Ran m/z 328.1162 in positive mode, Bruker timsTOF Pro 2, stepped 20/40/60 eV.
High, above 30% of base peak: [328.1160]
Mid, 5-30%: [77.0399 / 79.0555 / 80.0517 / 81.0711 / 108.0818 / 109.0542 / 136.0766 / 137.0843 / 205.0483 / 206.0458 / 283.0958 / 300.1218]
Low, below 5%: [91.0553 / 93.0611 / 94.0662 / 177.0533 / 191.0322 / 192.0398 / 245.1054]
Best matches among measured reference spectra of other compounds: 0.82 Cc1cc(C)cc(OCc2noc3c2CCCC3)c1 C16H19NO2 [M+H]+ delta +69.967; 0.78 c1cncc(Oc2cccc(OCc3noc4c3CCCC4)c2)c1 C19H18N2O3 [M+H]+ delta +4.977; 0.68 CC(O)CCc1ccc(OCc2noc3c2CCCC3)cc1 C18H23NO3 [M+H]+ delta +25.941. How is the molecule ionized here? [M+H]+. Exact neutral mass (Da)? 327.1082. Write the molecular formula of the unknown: C16H16F3NO3. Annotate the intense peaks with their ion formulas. 300.1218 C15H17F3NO2+, 205.0483 C9H8F3O2+, 81.0711 C6H9+. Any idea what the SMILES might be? FC(F)(F)COc1ccc(OCc2noc3c2CCCC3)cc1.
